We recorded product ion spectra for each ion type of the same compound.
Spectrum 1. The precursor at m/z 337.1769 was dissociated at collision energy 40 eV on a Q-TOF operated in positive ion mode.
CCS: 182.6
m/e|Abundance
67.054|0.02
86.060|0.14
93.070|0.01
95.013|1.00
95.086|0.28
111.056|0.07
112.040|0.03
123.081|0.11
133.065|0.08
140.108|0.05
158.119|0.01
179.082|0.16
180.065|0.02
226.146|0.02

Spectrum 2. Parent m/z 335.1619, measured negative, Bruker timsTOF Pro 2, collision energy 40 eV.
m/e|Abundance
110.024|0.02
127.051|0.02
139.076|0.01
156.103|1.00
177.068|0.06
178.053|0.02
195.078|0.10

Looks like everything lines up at 336.1696 from 337.1769 as [M+H]+; 336.1692 from 335.1619 as [M-H]- neutral.
{"formula": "C17H24N2O5", "fragments": "from the [M-H]- precursor, 195.078 C9H11N2O3-; 177.068 C9H9N2O2-; 156.103 C8H14NO2-", "smiles": "O=C(CCCNC(=O)c1ccco1)NC1CCCCCC1C(=O)O"}
